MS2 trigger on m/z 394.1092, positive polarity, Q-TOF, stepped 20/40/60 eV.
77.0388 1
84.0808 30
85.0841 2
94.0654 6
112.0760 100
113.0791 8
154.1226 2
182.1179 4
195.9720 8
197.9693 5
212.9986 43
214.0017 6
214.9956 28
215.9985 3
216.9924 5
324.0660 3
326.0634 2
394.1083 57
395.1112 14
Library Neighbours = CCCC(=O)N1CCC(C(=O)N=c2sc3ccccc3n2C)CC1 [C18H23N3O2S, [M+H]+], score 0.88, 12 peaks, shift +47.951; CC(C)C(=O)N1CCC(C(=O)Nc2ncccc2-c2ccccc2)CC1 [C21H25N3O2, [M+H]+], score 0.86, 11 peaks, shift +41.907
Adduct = [M+H]+
Formula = C19H21Cl2N3O2
Fragments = 212.9986 C9H7Cl2N2+, 195.9720 C9H4Cl2N+, 182.1179 C10H16NO2+, 112.0760 C6H10NO+, 94.0654 C6H8N+, 84.0808 C5H10N+
Diagnostic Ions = 84.0808 = tetrahydropyridinium (piperidine type)
Smiles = CCCC(=O)N1CCC(C(=O)Nc2ccc3c(Cl)cc(Cl)cc3n2)CC1
